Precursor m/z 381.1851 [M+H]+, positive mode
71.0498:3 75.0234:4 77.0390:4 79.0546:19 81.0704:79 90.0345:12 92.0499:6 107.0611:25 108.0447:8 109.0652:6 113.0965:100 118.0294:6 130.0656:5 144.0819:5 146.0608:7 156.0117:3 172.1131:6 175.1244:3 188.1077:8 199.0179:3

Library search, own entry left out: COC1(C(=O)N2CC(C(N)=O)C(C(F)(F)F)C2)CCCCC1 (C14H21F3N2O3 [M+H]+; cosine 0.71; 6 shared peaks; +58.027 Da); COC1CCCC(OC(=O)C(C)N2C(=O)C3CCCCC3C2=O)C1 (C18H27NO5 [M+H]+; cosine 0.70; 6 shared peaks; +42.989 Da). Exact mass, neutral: 380.1770. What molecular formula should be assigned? C19H28N2O4S. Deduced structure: C1CCCCC1(OC)C(=O)Nc1ccc(S(=O)(=O)NC2CCCC2)cc1. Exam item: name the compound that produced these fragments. N-[4-(cyclopentylsulfamoyl)phenyl]-1-methoxycyclohexane-1-carboxamide. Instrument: Bruker timsTOF Pro 2. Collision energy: 60 eV. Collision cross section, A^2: 201.9.
